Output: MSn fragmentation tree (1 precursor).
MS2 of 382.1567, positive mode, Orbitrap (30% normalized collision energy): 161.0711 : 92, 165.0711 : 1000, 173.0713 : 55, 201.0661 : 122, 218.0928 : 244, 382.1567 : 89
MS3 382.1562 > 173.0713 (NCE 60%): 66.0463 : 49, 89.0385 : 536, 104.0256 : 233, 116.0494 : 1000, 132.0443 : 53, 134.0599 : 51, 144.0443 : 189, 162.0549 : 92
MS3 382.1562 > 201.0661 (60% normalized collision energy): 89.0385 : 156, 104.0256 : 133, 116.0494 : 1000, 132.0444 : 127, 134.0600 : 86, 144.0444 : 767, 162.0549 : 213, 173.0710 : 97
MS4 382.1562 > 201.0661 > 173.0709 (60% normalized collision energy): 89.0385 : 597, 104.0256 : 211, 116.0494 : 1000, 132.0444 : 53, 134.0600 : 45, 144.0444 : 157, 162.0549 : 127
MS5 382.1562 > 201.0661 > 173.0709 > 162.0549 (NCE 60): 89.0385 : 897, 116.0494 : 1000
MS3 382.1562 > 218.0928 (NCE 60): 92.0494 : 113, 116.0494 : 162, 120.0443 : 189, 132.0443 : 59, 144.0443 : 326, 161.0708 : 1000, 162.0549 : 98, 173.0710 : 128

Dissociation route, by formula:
C21H21FN3O3+ -(C11H12FNO2)-> C10H9N2O+
C21H21FN3O3+ -(C10H12FNO)-> C11H9N2O2+ -(CO)-> C10H9N2O+
C21H21FN3O3+ -(C10H9FO)-> C11H12N3O2+
State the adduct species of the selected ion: [M+H]+. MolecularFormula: C21H20FN3O3. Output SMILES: C1Cc2cc(F)c(OC)cc2C1NC(=O)Cn1c(C)nc2ccccc2c1=O.
